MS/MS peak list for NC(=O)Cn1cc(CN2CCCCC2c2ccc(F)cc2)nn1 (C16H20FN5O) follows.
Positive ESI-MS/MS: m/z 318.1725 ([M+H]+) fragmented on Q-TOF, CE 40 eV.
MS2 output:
**s, over 30%** 135.0609 109.0454 192.1191 83.0612
**m, 5 to 30%** 245.1456 163.0923 115.0546 86.0607
CCS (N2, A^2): 174.3
